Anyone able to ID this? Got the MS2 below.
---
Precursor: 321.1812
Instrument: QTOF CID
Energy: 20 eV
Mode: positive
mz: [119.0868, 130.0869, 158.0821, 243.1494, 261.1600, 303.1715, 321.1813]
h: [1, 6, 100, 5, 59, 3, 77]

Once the [M+H]+ adduct is accounted for, M = 321.1812 - 1.0073 = 320.1739 Da.
Of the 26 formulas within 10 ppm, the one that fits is C17H24N2O4 (+1.0 ppm, RDBE 7).
Top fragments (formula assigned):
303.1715 C17H23N2O3+, loss of water (H2O)
261.1600 C15H21N2O2+, loss of C2H4O2
243.1494 C15H19N2O+, loss of C2H6O3
158.0821 C7H12NO3+, loss of C10H13NO
130.0869 C6H12NO2+, loss of C11H13NO2
Putative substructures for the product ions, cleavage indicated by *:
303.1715 *C1CC(C(=O)OC)N(CC(=O)NCCc2ccccc2C)C1
261.1600 *C1CC(O)CN1CC(=O)NCCc1ccccc1C
243.1494 *C1CC(*)N(CC(=O)NCCc2ccccc2C)C1
158.0821 *CN1CC(O)CC1C(=O)OC
Everything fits methyl (2S,4R)-4-hydroxy-1-({[2-(2-methylphenyl)ethyl]carbamoyl}methyl)pyrrolidine-2-carboxylate, C17H24N2O4, SMILES COC(=O)C1CC(O)CN1CC(=O)NCCc1ccccc1C.
